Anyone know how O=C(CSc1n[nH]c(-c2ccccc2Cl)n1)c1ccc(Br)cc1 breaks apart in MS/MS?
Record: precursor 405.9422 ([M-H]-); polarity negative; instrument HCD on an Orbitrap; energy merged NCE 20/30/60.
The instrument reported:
faint (up to 5%):
41.9979, 142.0399 [C8H4N3-], 144.9980, 212.9365 [C8H6BrS-], 214.9156, 372.9605
moderate (5 to 30%):
57.9750, 78.9181 [Br-], 180.9745
intense (over 30%):
178.0164 [C8H5ClN3-], 208.9804, 405.9399 [C16H10BrClN3OS-]
